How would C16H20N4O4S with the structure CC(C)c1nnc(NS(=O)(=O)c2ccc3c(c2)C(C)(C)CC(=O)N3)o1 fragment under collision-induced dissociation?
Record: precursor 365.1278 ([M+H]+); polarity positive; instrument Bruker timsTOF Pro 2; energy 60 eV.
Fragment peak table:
91.0544,9.1% 105.0704,10.6% 117.0584,65.2% 119.0734,8.2% 128.0579,15.0% 129.0700,16.0% 130.0655,70.5% 131.0731,58.5%
132.0449,22.5% 132.0811,100.0% 146.0968,14.2% 147.0686,26.2% 148.0754,21.0% 159.0684,55.6% 162.0920,47.6% 190.0865,31.3%
